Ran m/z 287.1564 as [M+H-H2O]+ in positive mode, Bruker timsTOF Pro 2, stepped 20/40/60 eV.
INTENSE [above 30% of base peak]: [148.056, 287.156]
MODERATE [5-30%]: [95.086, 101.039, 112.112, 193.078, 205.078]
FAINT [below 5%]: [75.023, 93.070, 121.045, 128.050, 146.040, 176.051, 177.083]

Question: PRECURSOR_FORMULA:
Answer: C17H20FN2O+
Question: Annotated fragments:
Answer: 148.056 C9H7FN+, 112.112 C7H14N+, 95.086 C7H11+
Question: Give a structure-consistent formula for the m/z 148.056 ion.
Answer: C9H7FN+
Question: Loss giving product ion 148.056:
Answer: C8H13NO
Question: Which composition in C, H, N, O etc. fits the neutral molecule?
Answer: C17H21FN2O2
Question: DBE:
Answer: 8
Question: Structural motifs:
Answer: amide, alcohol, benzene ring, indole, aryl fluoride
Question: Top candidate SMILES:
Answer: O=C(Cc1c[nH]c2ccc(F)cc12)NCC1(O)CCCCC1
